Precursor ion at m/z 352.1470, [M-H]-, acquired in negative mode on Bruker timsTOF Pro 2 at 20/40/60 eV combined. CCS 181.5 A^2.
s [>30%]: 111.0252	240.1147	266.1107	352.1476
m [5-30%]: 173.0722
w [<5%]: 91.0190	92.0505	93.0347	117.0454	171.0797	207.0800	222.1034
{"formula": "C20H20FN3O2", "groups": "amide; benzene ring; pyrazole; aryl fluoride", "smiles": "Cc1cnn(-c2ccccc2)c1NC(=O)C(C)(C)Oc1ccc(F)cc1"}
